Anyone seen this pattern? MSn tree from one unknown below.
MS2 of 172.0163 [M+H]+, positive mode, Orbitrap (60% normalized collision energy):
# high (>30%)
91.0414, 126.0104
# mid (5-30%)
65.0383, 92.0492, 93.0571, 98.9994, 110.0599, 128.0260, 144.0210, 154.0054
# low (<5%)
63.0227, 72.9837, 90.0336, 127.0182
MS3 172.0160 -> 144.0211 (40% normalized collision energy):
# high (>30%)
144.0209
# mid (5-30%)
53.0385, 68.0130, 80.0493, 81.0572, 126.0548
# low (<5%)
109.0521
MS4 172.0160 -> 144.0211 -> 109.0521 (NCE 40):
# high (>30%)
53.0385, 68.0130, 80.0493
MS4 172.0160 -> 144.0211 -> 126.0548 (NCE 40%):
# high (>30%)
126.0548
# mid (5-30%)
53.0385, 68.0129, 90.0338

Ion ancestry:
C7H7ClNO2+ -(CO)-> C6H7ClNO+ -(Cl)-> C6H7NO+
Molecular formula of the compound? C7H6ClNO2. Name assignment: 5-Chloro-4-methylnicotinic acid. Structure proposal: Cc1c(Cl)cncc1C(=O)O.
